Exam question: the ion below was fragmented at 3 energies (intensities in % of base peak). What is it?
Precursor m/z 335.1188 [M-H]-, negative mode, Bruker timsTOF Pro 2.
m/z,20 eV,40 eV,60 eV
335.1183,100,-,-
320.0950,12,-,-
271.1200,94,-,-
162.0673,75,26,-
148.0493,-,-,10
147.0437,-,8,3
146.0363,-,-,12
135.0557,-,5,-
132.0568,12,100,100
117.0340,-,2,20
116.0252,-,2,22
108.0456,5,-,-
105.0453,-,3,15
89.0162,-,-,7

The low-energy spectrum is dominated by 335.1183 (C15H19N4O3S-), the high-energy spectrum by 132.0568 (C7H6N3-).
FRAGMENTS: 320.0950 C14H16N4O3S-; 271.1200 C14H15N4O2-; 162.0673 C8H8N3O-; 146.0363 C7H4N3O-; 132.0568 C7H6N3-; 116.0252 C6H2N3-
FORMULA: C15H20N4O3S
SMILES: COc1c(C(=O)NCC2(S(C)=O)CCC2)cnc2c1cnn2C
NAME: N-[(1-methanesulfinylcyclobutyl)methyl]-4-methoxy-1-methyl-1H-pyrazolo[3,4-b]pyridine-5-carboxamide
